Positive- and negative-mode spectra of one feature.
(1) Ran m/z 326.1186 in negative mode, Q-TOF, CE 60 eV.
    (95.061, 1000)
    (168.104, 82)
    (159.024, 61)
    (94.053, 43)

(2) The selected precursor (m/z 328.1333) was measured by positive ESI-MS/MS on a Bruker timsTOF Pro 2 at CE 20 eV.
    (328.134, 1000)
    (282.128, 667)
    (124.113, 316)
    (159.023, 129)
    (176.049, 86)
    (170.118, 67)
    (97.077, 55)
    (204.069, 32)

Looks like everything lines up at 327.1259 from 326.1186 as [M-H]-, 327.1260 from 328.1333 as [M+H]+ neutral.
1. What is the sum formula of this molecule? C14H21N3O4S
2. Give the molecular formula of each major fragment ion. from the [M-H]- precursor, 168.104 C9H14NO2-; 95.061 C5H7N2-; 94.053 C5H6N2-
3. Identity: 1-[(3,5-dimethyl-1H-pyrazol-4-yl)sulfonyl]-octahydro-1H-indole-2-carboxylic acid
4. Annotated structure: Cc1n[nH]c(C)c1S(=O)(=O)N1C(C(=O)O)CC2CCCCC21
